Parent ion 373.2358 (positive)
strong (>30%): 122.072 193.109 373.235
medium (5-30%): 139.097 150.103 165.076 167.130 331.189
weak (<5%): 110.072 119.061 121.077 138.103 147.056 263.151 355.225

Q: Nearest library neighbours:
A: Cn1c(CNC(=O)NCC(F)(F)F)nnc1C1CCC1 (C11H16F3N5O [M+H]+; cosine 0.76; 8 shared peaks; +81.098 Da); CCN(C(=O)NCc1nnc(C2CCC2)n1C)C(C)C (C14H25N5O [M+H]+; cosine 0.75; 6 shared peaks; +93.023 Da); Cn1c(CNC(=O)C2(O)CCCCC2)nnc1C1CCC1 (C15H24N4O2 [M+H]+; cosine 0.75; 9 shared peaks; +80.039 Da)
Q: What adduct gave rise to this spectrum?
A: [M+H]+
Q: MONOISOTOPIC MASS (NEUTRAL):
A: 372.2274
Q: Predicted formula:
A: C19H28N6O2
Q: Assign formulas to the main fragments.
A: 193.109 C9H13N4O+; 167.130 C8H15N4+; 165.076 C7H9N4O+; 150.103 C8H12N3+; 122.072 C6H8N3+
Q: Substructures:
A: amide; pyrazole
Q: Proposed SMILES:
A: C(=O)(NCc1nnc(C2CCC2)n1C)C1CCOC1c1ccnn1C(C)C
Q: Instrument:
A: Bruker timsTOF Pro 2
Q: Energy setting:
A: 20/40/60 eV combined
Q: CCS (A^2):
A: 188.4
